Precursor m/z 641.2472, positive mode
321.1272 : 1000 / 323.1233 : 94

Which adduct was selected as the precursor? [2M+H]+
Molecular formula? C16H20N2O3S
Instrument: Bruker timsTOF Pro 2
Collision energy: 20 eV
Collision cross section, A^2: 239.2
